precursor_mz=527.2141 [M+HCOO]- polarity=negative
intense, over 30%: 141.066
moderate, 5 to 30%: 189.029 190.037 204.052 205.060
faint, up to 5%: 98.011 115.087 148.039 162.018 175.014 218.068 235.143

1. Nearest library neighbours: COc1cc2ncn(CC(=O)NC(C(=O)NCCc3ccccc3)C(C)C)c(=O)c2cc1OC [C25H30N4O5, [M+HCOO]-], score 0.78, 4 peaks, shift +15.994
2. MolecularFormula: C25H30N4O6
3. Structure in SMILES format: COc1cc2ncn(CC(=O)NC(C(=O)NCCc3ccc(O)cc3)C(C)C)c(=O)c2cc1OC
4. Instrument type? Orbitrap ID-X
5. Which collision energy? NCE 60
